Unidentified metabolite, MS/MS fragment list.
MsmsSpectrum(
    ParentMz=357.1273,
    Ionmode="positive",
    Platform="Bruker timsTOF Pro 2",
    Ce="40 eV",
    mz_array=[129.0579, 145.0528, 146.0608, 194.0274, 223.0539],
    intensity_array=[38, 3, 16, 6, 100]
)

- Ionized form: [M+H]+
- Give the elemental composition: C19H20N2O3S
- Annotation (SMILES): Cc1ccc(C(CO)N(C)S(=O)(=O)c2cccc3cnccc23)cc1
